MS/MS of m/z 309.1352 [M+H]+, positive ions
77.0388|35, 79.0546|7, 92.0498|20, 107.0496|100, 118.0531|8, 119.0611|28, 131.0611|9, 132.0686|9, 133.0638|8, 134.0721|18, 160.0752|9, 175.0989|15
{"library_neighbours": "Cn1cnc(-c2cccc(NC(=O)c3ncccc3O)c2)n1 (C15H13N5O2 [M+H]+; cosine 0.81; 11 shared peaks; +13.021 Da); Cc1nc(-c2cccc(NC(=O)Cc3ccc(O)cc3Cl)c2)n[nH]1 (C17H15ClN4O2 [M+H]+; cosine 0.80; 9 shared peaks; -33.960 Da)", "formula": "C17H16N4O2", "precursor_ion": "C17H17N4O2+", "fragments": "175.0989 C9H11N4+; 107.0496 C7H7O+; 92.0498 C6H6N+; 79.0546 C6H7+; 77.0388 C6H5+", "smiles": "Cn1cnc(-c2cccc(NC(=O)Cc3ccc(O)cc3)c2)n1", "instrument": "Bruker timsTOF Pro 2", "collision_energy": "60 eV", "ccs": "183.9"}
